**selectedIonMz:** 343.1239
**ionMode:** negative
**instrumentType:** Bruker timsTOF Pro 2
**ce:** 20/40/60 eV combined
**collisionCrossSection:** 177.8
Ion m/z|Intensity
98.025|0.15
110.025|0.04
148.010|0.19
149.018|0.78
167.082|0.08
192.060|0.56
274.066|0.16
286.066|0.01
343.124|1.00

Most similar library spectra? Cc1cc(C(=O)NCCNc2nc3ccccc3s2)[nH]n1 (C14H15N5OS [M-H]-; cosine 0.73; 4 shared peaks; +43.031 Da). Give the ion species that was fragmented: [M-H]-. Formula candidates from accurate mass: C11H19F3N4O5 (+1.2 ppm), C17H20N4O2S (+1.4 ppm), C10H23ClFN6O2P (+5.5 ppm), C10H25N4O5PS (+8.3 ppm); 73 CHNOPSFCl formulas within 10 ppm. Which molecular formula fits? C17H20N4O2S. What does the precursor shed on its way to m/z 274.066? C4H7N. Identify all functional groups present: amide, lactam, benzene ring, thiazole. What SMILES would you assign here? O=C(NCCNc1nc2ccccc2s1)C1CC(=O)N(C2CC2)C1.
